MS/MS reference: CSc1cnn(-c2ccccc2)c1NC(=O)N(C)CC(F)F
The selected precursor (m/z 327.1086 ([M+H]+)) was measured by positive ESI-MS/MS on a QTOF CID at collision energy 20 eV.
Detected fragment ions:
122.0416 : 32,
185.0587 : 30,
232.0548 : 1000,
234.0521 : 58,
327.1089 : 442
CCS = 168.5
